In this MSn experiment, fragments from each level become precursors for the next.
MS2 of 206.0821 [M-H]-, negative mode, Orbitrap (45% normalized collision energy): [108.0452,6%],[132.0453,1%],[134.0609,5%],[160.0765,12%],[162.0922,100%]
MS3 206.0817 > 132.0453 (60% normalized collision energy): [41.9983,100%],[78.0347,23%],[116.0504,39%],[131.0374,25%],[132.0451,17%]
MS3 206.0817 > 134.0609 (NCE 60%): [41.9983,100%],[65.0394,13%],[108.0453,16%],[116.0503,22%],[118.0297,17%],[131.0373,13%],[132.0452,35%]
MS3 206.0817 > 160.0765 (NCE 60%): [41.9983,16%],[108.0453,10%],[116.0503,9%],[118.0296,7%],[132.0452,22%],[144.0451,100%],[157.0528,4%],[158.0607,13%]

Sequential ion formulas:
C11H12NO3- -(C3H6O2)-> C8H6NO-
C11H12NO3- -(C3H4O2)-> C8H8NO-
C11H12NO3- -(CH2O2)-> C10H10NO-
1. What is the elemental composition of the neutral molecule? C11H13NO3
2. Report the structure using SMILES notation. O=C(O)c1cc2c([nH]c1=O)CCCCC2
